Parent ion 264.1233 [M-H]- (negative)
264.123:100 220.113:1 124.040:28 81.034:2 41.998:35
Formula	C14H19NO4
Precursor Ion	C14H18NO4-
Smiles	Cc1occc1C(=O)NC1CCCCCC1C(=O)O
Instrument	Orbitrap ID-X
Collision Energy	merged NCE 20/45/60
